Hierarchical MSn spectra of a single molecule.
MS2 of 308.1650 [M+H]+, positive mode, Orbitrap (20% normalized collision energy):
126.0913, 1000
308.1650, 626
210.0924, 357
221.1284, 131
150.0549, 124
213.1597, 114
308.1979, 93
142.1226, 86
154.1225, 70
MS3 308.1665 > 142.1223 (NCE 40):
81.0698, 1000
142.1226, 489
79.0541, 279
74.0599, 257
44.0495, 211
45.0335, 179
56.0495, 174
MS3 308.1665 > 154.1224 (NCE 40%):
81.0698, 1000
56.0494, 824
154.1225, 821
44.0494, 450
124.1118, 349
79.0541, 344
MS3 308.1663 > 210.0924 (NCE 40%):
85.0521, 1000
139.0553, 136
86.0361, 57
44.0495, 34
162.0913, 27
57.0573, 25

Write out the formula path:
C17H23FNO3+ -(C9H7FO2)-> C8H16NO+
C17H23FNO3+ -(C8H7FO2)-> C9H16NO+
C17H23FNO3+ -(C6H10O)-> C11H13FNO2+
Which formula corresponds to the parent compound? C17H22FNO3
What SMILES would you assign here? Cc1ccc(F)c(OCC(=O)N2CCOC3CCCCC32)c1
